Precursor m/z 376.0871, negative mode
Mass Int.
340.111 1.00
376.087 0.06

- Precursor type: [M+Cl]-
- Formula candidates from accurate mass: C18H16FN3O3 (+0.4 ppm), C15H21Cl2N5 (+0.9 ppm), C11H16FN9OS (-1.6 ppm), C20H20ClNO2 (-1.6 ppm), C14H25Cl2NO4 (+4.8 ppm); 34 CHNOPSFCl formulas within 5 ppm
- Candidate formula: C20H20ClNO2
- Fragment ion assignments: 340.111 C20H19ClNO2-
- What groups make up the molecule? amide, ketone, benzene ring, aryl chloride
- Annotation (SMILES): CC(=O)c1cccc(NC(=O)C2(c3ccc(Cl)cc3)CCCC2)c1
- Instrument: Orbitrap ID-X
- Which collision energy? NCE 15%
